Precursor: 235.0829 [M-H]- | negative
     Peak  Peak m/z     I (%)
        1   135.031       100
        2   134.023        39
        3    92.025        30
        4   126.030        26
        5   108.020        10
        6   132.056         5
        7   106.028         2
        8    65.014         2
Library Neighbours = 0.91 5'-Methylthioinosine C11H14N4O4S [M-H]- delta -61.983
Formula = C10H12N4O3
Smiles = O=c1nc[nH]c2c1ncn2C1CCC(CO)O1
Name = didanosine
Instrument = Orbitrap ID-X
Collision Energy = NCE 60%
